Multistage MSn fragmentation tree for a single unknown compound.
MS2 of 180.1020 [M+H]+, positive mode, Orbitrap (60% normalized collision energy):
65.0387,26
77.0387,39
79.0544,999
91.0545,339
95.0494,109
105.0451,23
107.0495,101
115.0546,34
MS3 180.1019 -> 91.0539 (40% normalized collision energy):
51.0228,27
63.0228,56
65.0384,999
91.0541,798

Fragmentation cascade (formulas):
C10H14NO2+ -(C3H7NO2)-> C7H7+
1. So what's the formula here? C10H13NO2
2. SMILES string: C(C)(C(=O)O)C(N)c1ccccc1
